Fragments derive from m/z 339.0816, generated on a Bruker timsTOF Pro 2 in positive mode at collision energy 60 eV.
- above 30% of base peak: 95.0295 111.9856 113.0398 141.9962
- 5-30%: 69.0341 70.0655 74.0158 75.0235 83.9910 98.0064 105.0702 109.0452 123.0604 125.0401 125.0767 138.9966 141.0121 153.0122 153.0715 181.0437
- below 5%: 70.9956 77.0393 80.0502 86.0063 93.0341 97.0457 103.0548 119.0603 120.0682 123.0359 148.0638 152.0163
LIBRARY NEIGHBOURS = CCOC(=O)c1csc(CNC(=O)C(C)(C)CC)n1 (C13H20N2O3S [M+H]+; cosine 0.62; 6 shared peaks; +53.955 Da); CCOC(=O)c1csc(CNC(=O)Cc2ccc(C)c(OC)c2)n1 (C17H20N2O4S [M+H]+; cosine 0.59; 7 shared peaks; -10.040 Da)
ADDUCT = [M+H]+
NEUTRAL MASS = 338.0737
CANDIDATE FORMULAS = C15H15FN2O4S (+2.0 ppm), C7H11F5N6O4 (-5.5 ppm), C16H16F2N2S2 (+6.0 ppm), C11H8F6N6 (+8.5 ppm); 109 CHNOPSFCl formulas within 10 ppm
FORMULA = C15H15FN2O4S
FRAGMENTS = 141.9962 C5H4NO2S+; 111.9856 C4H2NOS+; 95.0295 C6H4F+
SMILES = O=C(O)c1csc(CNC(=O)C(C)(C)Oc2ccc(F)cc2)n1
